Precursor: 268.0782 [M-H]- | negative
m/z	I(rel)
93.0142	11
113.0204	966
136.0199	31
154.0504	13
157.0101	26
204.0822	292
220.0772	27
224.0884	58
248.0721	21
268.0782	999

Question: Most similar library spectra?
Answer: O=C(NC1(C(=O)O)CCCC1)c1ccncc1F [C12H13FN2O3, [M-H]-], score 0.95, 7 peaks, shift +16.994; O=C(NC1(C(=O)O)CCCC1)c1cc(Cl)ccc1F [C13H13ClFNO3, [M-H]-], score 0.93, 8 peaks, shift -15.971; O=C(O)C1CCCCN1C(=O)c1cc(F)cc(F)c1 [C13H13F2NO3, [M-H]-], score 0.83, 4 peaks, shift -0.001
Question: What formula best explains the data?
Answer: C13H13F2NO3
Question: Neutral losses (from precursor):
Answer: CO2 (carbon dioxide) to 224.0884
Question: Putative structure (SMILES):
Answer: C1CCCC1(NC(=O)c1cc(F)ccc1F)C(=O)O
Question: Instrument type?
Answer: Orbitrap ID-X
Question: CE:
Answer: NCE 20%
